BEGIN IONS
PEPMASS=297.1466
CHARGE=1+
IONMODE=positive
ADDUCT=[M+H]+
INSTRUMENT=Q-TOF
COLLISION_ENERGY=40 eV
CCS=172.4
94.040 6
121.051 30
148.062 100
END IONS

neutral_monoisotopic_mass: 296.1386. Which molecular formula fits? C15H16N6O. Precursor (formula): C15H17N6O+. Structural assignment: CCc1ccccc1NC(=O)CNc1nccn2cnnc12.
